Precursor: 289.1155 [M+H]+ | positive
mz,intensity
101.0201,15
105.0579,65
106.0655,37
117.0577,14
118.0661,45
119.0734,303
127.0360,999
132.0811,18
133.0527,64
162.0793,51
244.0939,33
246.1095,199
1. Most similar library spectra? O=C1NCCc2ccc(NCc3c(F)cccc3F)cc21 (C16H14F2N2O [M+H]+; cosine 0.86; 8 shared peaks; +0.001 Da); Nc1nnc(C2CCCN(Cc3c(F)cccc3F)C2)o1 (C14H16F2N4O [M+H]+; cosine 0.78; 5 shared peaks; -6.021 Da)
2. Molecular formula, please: C16H14F2N2O
3. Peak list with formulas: 246.1095 C15H14F2N+; 133.0527 C8H7NO+; 127.0360 C7H5F2+; 119.0734 C8H9N+; 105.0579 C7H7N+
4. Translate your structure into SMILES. O=C1NCCc2ccc(NCc3cc(F)cc(F)c3)cc21
5. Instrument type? Bruker timsTOF Pro 2
6. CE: 40 eV
7. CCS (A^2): 166.9
